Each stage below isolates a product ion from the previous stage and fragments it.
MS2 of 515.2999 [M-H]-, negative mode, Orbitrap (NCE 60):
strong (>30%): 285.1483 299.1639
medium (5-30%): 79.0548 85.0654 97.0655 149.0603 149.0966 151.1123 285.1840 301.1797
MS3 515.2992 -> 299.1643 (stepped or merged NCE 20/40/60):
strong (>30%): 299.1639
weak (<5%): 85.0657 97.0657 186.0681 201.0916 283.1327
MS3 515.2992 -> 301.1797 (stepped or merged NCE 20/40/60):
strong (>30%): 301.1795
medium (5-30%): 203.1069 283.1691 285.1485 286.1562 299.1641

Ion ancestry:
C30H43O7- -(C11H20O4)-> C19H23O3-
C30H43O7- -(C11H18O4)-> C19H25O3-
Formula	C30H44O7
Class	Prenol lipids / Triterpenoids
Np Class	Terpenoids / Triterpenoids / Lanostane, Tirucallane and Euphane triterpenoids
Smiles	CC(CC(=O)CC(C)C1CC(O)C2(C)C3=C(C(=O)CC12C)C1(C)CCC(=O)C(C)(C)C1CC3O)C(=O)O
Name	Ganoderic acid A
